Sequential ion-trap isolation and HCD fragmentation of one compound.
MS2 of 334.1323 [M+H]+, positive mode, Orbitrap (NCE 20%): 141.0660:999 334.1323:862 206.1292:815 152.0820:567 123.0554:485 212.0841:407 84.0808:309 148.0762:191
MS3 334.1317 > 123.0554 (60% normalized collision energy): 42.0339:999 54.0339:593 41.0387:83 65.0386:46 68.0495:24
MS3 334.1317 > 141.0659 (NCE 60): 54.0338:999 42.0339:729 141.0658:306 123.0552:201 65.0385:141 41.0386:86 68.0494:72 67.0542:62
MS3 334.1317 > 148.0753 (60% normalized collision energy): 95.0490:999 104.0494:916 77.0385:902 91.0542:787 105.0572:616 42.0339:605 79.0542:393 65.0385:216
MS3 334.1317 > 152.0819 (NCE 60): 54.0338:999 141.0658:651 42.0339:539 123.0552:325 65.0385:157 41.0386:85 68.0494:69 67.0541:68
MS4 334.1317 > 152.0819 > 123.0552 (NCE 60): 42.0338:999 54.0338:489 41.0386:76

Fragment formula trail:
C17H21ClN3O2+ -(C11H14ClNO)-> C6H7N2O+
C17H21ClN3O2+ -(C8H11ClN2O)-> C9H10NO+
C17H21ClN3O2+ -(C10H11ClO)-> C7H10N3O+ -(CH3N)-> C6H7N2O+
Question: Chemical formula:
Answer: C17H20ClN3O2
Question: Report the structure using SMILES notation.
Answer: Cc1[nH]nc(C(=O)N2CCC(Oc3ccccc3Cl)CC2)c1C
